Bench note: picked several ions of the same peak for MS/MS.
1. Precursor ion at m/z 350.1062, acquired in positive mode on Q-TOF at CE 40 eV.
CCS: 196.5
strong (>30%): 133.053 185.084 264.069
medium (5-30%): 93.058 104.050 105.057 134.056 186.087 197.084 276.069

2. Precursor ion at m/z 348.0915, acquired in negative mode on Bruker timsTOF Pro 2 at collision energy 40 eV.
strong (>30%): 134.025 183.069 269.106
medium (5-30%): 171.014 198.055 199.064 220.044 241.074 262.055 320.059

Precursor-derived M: 349.0989 from 350.1062 as [M+H]+; 349.0988 from 348.0915 as [M-H]-.
Q: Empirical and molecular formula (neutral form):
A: C17H19NO5S
Q: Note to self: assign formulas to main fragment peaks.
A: from the [M+H]+ precursor, 264.069 C13H14NO3S+; 133.053 C8H7NO+; 105.057 C7H7N+; 104.050 C7H6N+; 93.058 C6H7N+
Q: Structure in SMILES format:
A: CCOCC(=O)Nc1ccc(Oc2ccc(S(C)(=O)=O)cc2)cc1
